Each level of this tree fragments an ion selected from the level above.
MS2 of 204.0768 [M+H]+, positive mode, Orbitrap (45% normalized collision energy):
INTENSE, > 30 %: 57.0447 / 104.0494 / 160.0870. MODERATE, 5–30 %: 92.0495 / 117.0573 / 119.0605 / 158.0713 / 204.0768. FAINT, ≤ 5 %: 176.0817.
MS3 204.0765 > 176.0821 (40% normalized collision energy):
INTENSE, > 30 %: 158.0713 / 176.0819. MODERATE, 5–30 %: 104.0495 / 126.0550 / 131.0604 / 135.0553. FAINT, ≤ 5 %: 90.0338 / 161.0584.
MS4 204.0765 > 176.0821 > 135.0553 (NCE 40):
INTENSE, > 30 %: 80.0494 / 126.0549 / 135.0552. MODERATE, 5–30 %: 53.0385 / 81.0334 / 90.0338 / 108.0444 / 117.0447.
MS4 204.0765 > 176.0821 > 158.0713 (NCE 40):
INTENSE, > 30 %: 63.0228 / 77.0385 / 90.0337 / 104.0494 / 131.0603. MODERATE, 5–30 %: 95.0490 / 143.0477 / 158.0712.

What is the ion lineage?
C10H10N3O2+ -(CO)-> C9H10N3O+ -(C2H3N)-> C7H7N2O+
C10H10N3O2+ -(CO)-> C9H10N3O+ -(H2O)-> C9H8N3+
Proposed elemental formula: C10H9N3O2
Structural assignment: Cn1cnc(-c2ccc(C(=O)O)cc2)n1
